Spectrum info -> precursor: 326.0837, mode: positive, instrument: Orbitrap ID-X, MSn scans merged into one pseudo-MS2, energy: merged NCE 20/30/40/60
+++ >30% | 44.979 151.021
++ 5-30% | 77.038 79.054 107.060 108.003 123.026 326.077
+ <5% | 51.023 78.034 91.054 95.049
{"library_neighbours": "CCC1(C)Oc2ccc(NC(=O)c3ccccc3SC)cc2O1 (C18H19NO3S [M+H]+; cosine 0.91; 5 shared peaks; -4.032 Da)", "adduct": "[M+H]+", "candidate_formulas": "C16H17F2NS2 (-1.9 ppm), C18H15NO3S (-2.6 ppm), C9H17FN5O3PS (-2.9 ppm); 36 CHNOPSFCl formulas within 5 ppm", "formula": "C18H15NO3S", "groups": "ester, thioether, benzene ring", "smiles": "O=C(OCc1cc(-c2ccccc2)on1)c1ccccc1SC"}
